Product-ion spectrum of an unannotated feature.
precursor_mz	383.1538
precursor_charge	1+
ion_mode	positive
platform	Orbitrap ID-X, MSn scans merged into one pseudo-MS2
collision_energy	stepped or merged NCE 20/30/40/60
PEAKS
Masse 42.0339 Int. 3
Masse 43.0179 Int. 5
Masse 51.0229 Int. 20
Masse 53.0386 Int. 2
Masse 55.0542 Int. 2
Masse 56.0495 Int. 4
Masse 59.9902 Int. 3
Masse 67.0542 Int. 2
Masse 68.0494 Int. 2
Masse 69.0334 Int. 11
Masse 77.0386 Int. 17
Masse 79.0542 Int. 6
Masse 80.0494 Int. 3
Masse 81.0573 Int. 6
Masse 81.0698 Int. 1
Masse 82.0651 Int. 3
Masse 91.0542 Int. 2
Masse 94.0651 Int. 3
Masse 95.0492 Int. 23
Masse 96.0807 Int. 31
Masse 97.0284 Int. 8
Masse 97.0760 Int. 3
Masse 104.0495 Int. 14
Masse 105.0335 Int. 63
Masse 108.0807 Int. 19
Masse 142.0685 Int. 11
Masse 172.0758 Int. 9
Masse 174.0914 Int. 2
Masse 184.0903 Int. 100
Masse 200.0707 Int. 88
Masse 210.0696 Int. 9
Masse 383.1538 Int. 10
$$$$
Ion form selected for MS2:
[M+H]+
What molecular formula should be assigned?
C20H22N4O2S
What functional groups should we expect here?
amide, secondary amine, benzene ring, piperidine, thiazole
Connectivity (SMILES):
Cc1oc(-c2ccccc2)nc1CC(=O)Nc1ncc(C2CCNCC2)s1
